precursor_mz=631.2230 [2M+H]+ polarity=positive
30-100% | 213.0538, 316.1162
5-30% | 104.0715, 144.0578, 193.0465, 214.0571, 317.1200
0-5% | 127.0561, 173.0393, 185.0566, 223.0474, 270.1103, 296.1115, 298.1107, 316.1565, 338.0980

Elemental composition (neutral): C15H16F3NO3. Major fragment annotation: 270.1103 C14H15F3NO+; 193.0465 C11H7F2O+; 104.0715 C4H10NO2+. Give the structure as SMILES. C(=O)(O)C(C)N(C)C(=O)C1CC1c1ccccc1C(F)(F)F. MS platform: Bruker timsTOF Pro 2. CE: stepped 20/40/60 eV. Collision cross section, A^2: 233.4.
